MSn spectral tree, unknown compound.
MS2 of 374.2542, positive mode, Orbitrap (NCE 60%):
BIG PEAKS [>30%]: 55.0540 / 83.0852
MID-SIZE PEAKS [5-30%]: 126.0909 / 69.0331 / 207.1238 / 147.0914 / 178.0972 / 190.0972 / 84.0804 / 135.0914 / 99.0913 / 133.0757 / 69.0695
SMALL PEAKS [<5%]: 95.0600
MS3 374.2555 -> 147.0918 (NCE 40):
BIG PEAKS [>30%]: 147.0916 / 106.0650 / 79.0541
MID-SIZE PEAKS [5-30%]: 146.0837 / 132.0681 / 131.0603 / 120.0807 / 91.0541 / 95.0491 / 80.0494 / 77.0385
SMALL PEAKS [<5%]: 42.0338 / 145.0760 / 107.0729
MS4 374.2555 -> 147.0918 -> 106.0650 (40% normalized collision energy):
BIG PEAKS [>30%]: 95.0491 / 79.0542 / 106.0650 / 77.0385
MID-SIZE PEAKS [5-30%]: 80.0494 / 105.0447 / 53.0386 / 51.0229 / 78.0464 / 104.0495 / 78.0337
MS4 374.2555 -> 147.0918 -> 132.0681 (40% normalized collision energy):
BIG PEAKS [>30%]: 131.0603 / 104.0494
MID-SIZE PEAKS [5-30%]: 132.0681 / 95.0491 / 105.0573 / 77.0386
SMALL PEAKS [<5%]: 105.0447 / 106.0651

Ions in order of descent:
C20H32N5O2+ -(C11H21N3O2)-> C9H11N2+ -(C2H3N)-> C7H8N+
C20H32N5O2+ -(C11H21N3O2)-> C9H11N2+ -(CH3)-> C8H8N2+
- How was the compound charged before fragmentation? [M+H]+
- Elemental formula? C20H31N5O2
- Structure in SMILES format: O=C(N1CCC(C)CC1)N1CC(CNC(=O)C2CC2)C(c2cncn2C)C1
